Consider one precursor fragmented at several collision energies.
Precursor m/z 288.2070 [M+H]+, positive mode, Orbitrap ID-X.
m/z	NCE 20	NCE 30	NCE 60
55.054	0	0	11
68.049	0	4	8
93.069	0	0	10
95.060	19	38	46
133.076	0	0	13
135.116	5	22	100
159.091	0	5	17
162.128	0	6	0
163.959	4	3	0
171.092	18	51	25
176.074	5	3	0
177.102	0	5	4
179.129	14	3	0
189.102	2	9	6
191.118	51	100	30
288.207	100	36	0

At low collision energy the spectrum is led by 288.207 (C17H26N3O+); at high energy, 135.116 (C10H15+) takes over.
Main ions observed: 191.118 C11H15N2O+; 171.092 C11H11N2+; 159.091 C10H11N2+; 135.116 C10H15+; 133.076 C8H9N2+; 95.060 C5H7N2+; 93.069 C7H9+; 55.054 C4H7+. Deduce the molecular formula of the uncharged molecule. C17H25N3O. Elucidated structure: OC1CC2CN(CC3CCCC3)Cc3cccnc3N2C1.
